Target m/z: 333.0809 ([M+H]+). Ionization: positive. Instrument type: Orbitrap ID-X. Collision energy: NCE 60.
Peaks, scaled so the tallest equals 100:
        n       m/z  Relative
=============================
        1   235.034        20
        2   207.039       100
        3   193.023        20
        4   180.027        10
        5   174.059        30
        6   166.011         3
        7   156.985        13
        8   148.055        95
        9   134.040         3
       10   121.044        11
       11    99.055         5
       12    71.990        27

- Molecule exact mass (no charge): 332.0743
- What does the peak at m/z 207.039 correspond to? C10H8FN2S+
- What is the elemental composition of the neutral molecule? C15H13FN4O2S
- Index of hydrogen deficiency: 11
- Which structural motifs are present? amide, thioether, benzene ring, imidazole, aryl fluoride
- Elucidated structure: Cc1cc(NC(=O)CSc2nccn2-c2ccc(F)cc2)no1
